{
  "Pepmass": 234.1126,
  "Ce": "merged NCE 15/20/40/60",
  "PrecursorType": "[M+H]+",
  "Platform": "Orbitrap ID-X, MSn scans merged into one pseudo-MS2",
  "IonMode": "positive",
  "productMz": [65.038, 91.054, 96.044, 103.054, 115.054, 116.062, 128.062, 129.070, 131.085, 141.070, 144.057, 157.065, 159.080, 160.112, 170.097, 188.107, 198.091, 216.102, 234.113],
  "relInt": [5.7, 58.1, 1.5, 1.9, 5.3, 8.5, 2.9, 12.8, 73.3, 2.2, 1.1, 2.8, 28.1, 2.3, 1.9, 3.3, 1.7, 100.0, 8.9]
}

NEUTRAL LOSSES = H2O (water) to 216.102
FORMULA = C13H15NO3
SMILES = OC(=O)C1(Cc2ccccc2)CCN(C)C1=O
